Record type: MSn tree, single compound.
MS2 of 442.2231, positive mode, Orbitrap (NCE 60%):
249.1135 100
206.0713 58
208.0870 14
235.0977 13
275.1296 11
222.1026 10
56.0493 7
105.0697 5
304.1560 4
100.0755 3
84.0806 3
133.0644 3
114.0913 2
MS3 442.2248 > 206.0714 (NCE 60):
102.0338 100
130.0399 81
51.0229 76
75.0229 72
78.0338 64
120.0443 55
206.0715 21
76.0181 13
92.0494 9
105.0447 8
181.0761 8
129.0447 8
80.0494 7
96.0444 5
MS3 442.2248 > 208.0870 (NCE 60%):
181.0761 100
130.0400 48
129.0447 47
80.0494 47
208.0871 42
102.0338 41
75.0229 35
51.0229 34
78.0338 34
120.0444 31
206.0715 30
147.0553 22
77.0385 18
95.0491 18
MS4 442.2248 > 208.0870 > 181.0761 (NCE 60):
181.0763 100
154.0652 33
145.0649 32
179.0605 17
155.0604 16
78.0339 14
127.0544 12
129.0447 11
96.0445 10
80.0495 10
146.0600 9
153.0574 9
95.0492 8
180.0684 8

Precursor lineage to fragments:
C26H28N5O2+ -(C13H20N2O2)-> C13H8N3+
C26H28N5O2+ -(C13H18N2O2)-> C13H10N3+ -(CHN)-> C12H9N2+
Question: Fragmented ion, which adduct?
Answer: [M+H]+
Question: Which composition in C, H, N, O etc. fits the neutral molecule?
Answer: C26H27N5O2
Question: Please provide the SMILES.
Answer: OC(COc1ccccc1)CN1CCN(c2nc(-c3cccnc3)nc3ccccc23)CC1
